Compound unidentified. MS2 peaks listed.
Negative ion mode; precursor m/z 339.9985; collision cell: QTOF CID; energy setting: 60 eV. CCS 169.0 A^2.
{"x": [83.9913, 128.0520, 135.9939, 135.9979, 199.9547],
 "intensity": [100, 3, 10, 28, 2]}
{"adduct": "[M-H]-", "neutral_mass": "341.0059", "precursor_ion": "C13H11ClN3O2S2-", "fragments": "83.9913 C3H2NS-", "formula": "C13H12ClN3O2S2", "rdbe": "9", "groups": "nitrile, sulfonamide, benzene ring, thiazole, aryl chloride", "smiles": "CCC(NS(=O)(=O)c1cc(Cl)ccc1C#N)c1nccs1", "name": "5-chloro-2-cyano-N-[1-(1,3-thiazol-2-yl)propyl]benzene-1-sulfonamide"}
